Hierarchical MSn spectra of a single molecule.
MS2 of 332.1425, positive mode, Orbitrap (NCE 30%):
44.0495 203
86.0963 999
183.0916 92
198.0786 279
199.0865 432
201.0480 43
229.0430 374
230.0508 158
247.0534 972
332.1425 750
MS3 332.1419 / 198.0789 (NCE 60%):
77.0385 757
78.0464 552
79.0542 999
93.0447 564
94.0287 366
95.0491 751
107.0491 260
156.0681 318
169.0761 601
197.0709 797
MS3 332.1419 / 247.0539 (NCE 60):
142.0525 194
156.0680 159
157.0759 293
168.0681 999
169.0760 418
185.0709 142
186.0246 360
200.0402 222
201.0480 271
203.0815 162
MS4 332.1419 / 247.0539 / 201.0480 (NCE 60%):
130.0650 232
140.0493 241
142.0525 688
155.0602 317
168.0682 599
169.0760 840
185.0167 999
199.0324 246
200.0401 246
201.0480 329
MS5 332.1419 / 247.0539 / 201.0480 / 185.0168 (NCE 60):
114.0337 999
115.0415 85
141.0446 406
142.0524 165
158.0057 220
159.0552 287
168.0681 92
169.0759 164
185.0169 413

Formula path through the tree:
C17H22N3O2S+, minus C5H11N gives C12H11N2O2S+, minus CH2O2 gives C11H9N2S+, minus CH4 gives C10H5N2S+
adduct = [M+H]+
formula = C17H21N3O2S
smiles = CCCCN1CN(c2ccc(C)cc2)c2ncccc2S1(=O)=O
name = 2-BUTYL-4-(4-METHYLPHENYL)-3,4-DIHYDRO-2H-PYRIDO[2,3-E][1,2,4]THIADIAZINE 1,1-DIOXIDE
